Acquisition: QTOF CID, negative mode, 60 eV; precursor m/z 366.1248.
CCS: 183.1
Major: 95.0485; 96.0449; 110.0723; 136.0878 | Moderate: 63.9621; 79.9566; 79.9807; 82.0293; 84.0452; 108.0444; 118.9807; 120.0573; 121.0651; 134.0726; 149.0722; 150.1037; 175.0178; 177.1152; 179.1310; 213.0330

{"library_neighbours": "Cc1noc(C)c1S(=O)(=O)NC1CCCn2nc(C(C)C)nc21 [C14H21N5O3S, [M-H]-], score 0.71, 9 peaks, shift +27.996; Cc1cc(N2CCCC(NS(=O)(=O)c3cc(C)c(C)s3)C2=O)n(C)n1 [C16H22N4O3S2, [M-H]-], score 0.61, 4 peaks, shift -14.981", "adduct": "[M-H]-", "formula": "C15H21N5O4S", "fragments": "213.0330 C8H9N2O3S-, 177.1152 C9H13N4-, 136.0878 C7H10N3-, 118.9807 C3H3O3S-, 110.0723 C5H8N3-, 96.0449 C5H6NO-, 84.0452 C4H6NO-, 82.0293 C4H4NO-", "smiles": "Cc1cc(N2CCCC(NS(=O)(=O)c3c(C)noc3C)C2=O)n(C)n1"}
